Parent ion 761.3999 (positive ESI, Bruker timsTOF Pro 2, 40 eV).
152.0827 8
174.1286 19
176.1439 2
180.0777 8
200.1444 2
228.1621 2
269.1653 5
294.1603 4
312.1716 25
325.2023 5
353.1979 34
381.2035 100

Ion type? [2M+H]+
Write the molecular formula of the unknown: C20H24N6O2
Identify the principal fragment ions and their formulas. 381.2035 C20H25N6O2+; 174.1286 C12H16N+
Output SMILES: Cc1nnc(Cn2nnc(C(=O)N3CCC(Cc4ccccc4)CC3)c2C)o1
